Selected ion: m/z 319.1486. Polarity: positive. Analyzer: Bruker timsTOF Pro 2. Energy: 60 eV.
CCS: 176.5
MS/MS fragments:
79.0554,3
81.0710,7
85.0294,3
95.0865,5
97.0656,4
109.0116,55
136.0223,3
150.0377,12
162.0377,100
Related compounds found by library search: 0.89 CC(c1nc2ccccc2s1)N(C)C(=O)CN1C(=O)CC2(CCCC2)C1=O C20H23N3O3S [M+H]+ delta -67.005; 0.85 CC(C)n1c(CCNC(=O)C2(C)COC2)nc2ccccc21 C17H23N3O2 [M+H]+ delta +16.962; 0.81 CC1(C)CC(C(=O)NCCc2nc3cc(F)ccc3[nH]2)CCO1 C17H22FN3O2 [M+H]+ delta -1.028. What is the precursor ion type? [M+H]+. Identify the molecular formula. C17H22N2O2S. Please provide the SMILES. O=C(CCC1CCCCO1)NCCc1nc2ccccc2s1.
